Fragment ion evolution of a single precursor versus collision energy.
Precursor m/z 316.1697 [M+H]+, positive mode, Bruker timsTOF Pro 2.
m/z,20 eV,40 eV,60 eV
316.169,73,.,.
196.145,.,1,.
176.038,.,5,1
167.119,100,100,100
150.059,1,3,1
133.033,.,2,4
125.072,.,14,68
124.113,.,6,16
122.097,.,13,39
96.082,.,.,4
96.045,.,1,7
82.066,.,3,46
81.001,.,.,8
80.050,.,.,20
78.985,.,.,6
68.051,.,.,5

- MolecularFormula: C14H25N3O3S
- Any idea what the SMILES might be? CS(=O)(=O)C1CCN(C(=O)NCC2CCN(C3CC3)C2)C1
- Name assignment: N-[(1-cyclopropylpyrrolidin-3-yl)methyl]-3-methanesulfonylpyrrolidine-1-carboxamide
